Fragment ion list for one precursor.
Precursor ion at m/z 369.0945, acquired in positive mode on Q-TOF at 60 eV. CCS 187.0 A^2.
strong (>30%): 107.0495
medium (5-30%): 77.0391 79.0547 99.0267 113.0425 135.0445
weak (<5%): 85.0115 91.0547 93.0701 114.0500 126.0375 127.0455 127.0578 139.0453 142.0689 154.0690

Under [M+H]+, neutral M equals 369.0945 - 1.0073 = 368.0872 Da.
153 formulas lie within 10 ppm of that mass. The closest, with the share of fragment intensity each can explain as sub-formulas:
C15H18FN4O2PS 0.0 ppm, 99%
C13H21FN2O5S2 -1.0 ppm, 99%
C14H14F2N6O2S +1.4 ppm, 99%
C11H15F3N6O3S -1.7 ppm, 99%
C16H20N2O4S2 +2.1 ppm, 99%
Coverage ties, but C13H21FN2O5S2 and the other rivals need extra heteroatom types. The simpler C16H20N2O4S2 is right (+2.1 ppm; RDBE 8).
Breaking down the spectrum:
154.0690 C8H12NS+, loss of C8H9NO4S
142.0689 C7H12NS+, loss of C9H9NO4S
135.0445 C8H7O2+, loss of C8H14N2O2S2
113.0425 C6H9S+, loss of C10H12N2O4S
107.0495 C7H7O+, loss of C9H14N2O3S2
79.0547 C6H7+, loss of C10H14N2O4S2
77.0391 C6H5+, loss of C10H16N2O4S2; phenyl
Our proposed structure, CC(C)(C)c1csc(CNS(=O)(=O)Cc2ccc(C(=O)O)cc2)n1, matches the formula C16H20N2O4S2.
